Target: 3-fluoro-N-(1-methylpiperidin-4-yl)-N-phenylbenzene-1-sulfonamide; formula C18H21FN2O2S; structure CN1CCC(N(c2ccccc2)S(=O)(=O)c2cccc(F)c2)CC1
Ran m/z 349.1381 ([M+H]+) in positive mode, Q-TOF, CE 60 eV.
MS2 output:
67.0414 [2]
68.0490 [3]
70.0651 [20]
79.0539 [2]
80.0494 [6]
81.0573 [9]
82.0650 [56]
93.0566 [2]
96.0808 [100]
98.0966 [34]
CCS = 174.1
